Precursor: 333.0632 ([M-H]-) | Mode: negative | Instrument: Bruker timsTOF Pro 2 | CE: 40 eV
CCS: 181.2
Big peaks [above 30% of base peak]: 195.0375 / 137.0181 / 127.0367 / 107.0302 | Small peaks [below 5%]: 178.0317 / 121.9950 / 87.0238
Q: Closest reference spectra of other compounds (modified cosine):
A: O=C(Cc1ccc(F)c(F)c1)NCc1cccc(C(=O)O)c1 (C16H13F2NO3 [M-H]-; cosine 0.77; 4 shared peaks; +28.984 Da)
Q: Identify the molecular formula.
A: C15H12F2N4OS
Q: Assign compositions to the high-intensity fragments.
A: 127.0367 C7H5F2-, 107.0302 C7H4F-, 87.0238 C7H3-
Q: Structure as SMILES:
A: c1(C(=O)Nc2nc(-c3cnn(C)c3)cs2)cc(F)c(C)cc1F
Q: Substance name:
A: 2,5-difluoro-4-methyl-N-[4-(1-methyl-1H-pyrazol-4-yl)-1,3-thiazol-2-yl]benzamide
